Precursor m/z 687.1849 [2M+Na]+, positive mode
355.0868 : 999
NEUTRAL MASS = 332.0972
FORMULA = C17H14F2N2O3
RDBE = 11
INSTRUMENT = Bruker timsTOF Pro 2
COLLISION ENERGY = 20 eV
CCS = 250.3
